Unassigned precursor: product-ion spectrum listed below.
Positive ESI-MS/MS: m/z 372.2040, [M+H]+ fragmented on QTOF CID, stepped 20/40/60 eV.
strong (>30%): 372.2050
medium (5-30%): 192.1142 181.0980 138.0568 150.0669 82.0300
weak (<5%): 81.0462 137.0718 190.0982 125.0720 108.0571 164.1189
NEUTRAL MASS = 371.1957
PRECURSOR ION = C19H26N5O3+
FRAGMENTS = 192.1142 C10H14N3O+; 190.0982 C10H12N3O+; 181.0980 C9H13N2O2+; 150.0669 C7H8N3O+; 138.0568 C7H8NO2+; 137.0718 C7H9N2O+; 82.0300 C4H4NO+; 81.0462 C4H5N2+
FORMULA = C19H25N5O3
RDBE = 10
GROUPS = amide, aniline nitrogen, morpholine, pyrrolidine, pyrimidine
SMILES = c1(N2CCCC2)nccc(C2CN(C(=O)c3c(C)noc3CC)CCO2)n1
NAME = 4-(5-ethyl-3-methyl-1,2-oxazole-4-carbonyl)-2-[2-(pyrrolidin-1-yl)pyrimidin-4-yl]morpholine
